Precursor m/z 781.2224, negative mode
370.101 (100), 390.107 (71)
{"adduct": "[2M-H]-", "neutral_mass": "391.1144", "formula": "C19H16F3N3O3", "smiles": "O=C(Nc1ccc2[nH]c(C3CCCO3)nc2c1)c1cc(O)ccc1C(F)(F)F", "instrument": "Bruker timsTOF Pro 2", "collision_energy": "20/40/60 eV combined", "ccs": "269.1"}
